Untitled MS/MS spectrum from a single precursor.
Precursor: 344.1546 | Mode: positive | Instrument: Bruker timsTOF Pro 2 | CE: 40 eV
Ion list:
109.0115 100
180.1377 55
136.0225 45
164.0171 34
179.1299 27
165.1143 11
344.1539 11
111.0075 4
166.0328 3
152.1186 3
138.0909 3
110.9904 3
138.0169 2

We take [M+H]+, so the intact neutral weighs 344.1546 - 1.0073 = 343.1473 Da.
48 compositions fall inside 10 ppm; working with C17H21N5OS (+1.9 ppm; RDBE 10).
Candidate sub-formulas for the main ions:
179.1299 C9H15N4+, loss of C8H7NOS
166.0328 C8H8NOS+, loss of C9H14N4
165.1143 C8H13N4+, loss of C9H9NOS
164.0171 C8H6NOS+, loss of C9H16N4
152.1186 C8H14N3+, loss of C9H8N2OS
136.0225 C7H6NS+, loss of C10H16N4O
Cleaved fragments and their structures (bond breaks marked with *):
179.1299 *N1CCn2c(nnc2C(C)(C)C)C1
166.0328 *Cc1coc(-c2cccs2)n1
164.0171 *Cc1coc(-c2cccs2)n1
Taken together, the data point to CC(C)(C)c1nnc2n1CCN(Cc1coc(-c3cccs3)n1)C2 (C17H21N5OS).
